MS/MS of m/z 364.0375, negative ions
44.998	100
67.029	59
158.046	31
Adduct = [M+HCOO]-
Formula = C14H11Cl2N5
Precursor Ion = C15H12Cl2N5O2-
Groups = benzene ring; imidazole; pyrimidine; aryl chloride
Smiles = Clc1ccc(CNc2cc(-n3ccnc3)ncn2)c(Cl)c1
Instrument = Orbitrap ID-X
Collision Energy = NCE 60%
